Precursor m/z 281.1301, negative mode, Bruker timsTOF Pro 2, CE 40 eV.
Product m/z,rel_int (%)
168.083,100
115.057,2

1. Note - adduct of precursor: [M-H]-
2. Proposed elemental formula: C17H18N2O2
3. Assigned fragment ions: 168.083 C12H10N-
4. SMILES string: Cc1cccc(-c2cncc(C(=O)NC3CCOC3)c2)c1
5. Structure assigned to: 5-(3-methylphenyl)-N-(oxolan-3-yl)pyridine-3-carboxamide
